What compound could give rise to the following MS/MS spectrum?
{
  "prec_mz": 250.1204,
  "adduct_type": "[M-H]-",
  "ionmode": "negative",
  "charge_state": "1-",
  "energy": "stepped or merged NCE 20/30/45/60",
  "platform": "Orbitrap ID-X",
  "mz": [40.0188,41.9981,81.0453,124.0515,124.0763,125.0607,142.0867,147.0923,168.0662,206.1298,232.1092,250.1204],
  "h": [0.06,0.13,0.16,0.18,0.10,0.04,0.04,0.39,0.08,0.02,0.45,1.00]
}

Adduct [M-H]- -> M = 250.1204 + 1.0073 = 251.1277 Da
Got 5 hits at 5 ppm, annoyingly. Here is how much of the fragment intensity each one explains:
C9H18FN3O4 -1.8 ppm, 60%
C12H17N3O3 +2.7 ppm, 100%
C10H19F2N3S +3.6 ppm, 18%
C10H22NO4P -3.9 ppm, 50%
The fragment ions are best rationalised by C12H17N3O3 (delta +2.7 ppm, RDBE 6).
Diagnostic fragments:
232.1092 C12H14N3O2-, loss of water (H2O)
168.0662 C8H10NO3-, loss of C4H6N2
142.0867 C7H12NO2-, loss of C5H4N2O
125.0607 C7H9O2-, loss of C5H7N3O
124.0763 C7H10NO-, loss of C5H6N2O2
124.0515 C5H6N3O-, loss of C7H10O2
81.0453 C4H5N2-, loss of C8H11NO3
41.9981 CNO-, loss of C11H16N2O2; cyanate
40.0188 C2H2N-, loss of C10H14N2O3
Bond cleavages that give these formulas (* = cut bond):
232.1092 *C(=O)C1CCC(NC(=O)c2cc(C)[nH]n2)CC1
168.0662 *C(=O)NC1CCC(C(=O)O)CC1
142.0867 *NC1CCC(C(=O)O)CC1
125.0607 *C1CCC(C(=O)O)CC1
It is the C12H17N3O3 compound drawn as Cc1cc(C(=O)NC2CCC(C(=O)O)CC2)n[nH]1.
Configuration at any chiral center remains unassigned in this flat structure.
